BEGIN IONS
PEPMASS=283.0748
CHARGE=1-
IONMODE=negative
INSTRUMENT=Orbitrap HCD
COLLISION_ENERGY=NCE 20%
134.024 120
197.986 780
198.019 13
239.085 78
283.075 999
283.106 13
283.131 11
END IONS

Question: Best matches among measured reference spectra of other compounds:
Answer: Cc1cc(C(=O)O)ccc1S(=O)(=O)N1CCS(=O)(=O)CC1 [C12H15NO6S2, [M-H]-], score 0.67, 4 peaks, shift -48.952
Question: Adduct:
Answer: [M-H]-
Question: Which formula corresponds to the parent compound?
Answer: C12H16N2O4S
Question: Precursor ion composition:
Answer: C12H15N2O4S-
Question: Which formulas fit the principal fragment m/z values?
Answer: 239.085 C11H15N2O2S-; 197.986 C7H4NO4S-; 134.024 C7H4NO2-
Question: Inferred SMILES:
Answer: c1(C(=O)O)ccccc1NS(=O)(=O)N1CCCCC1
